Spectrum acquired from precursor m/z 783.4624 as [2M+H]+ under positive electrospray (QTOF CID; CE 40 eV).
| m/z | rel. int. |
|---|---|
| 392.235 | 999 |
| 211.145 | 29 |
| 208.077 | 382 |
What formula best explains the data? C21H30FN3O3. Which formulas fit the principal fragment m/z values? 392.235 C21H31FN3O3+; 208.077 C11H11FNO2+. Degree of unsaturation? 8. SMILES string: CC(C)N(C)C(=O)C1CCN(C(=O)c2ccc(N3CCOCC3)c(F)c2)CC1.
